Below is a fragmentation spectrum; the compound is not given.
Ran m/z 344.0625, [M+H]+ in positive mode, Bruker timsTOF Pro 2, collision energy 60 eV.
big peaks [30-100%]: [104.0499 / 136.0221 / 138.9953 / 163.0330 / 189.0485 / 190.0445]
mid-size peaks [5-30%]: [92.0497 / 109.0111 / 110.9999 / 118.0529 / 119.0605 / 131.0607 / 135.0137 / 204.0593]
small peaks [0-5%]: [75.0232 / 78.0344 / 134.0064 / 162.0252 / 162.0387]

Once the [M+H]+ adduct is accounted for, M = 344.0625 - 1.0073 = 343.0552 Da.
Searched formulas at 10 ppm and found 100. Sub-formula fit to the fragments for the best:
C17H14ClN3OS +1.8 ppm, 100%
C12H9ClF3N7 -2.3 ppm, 100%
C15H13N5OS2 -2.7 ppm, 100%
C11H10FN5O7 -3.5 ppm, 100%
Candidates C17H14ClN3OS and C12H9ClF3N7 explain the spectrum equally; C17H14ClN3OS is correct (+1.8 ppm, RDBE 12).
Main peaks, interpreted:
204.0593 C10H10N3S+, loss of C7H5ClO
189.0485 C10H9N2S+, loss of C7H6ClNO
163.0330 C8H7N2S+, loss of C9H8ClNO
110.9999 C6H4Cl+, loss of C11H11N3OS
104.0499 C7H6N+, loss of C10H9ClN2OS
92.0497 C6H6N+, loss of C11H9ClN2OS
Taken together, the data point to CC(NC(=O)c1ccccc1Cl)c1nc(-c2cccnc2)cs1 (C17H14ClN3OS).
